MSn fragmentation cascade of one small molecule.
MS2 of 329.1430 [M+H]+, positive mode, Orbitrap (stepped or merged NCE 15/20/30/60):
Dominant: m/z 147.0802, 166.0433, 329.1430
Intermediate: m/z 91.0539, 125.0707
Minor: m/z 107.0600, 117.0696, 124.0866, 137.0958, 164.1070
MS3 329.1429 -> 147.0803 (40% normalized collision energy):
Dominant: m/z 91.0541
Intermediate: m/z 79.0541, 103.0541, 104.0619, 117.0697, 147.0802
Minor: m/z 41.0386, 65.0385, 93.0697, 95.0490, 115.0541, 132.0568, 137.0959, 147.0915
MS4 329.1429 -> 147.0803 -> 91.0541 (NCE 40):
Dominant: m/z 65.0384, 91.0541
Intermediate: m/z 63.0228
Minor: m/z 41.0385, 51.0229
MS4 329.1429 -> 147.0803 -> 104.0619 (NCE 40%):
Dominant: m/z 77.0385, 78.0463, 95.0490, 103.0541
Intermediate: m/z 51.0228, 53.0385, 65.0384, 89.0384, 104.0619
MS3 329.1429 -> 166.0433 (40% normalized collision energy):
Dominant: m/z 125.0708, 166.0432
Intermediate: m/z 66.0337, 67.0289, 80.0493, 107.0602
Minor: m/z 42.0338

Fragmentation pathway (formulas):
C17H21N4OS+ -(C7H10N4S)-> C10H11O+ -(C3H4O)-> C7H7+
C17H21N4OS+ -(C7H10N4S)-> C10H11O+ -(C2H3O)-> C8H8+
C17H21N4OS+ -(C10H13NO)-> C7H8N3S+
Formula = C17H20N4OS
Smiles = Cc1cc(C)nc(NC(=S)NC(=O)c2ccc(C(C)C)cc2)n1
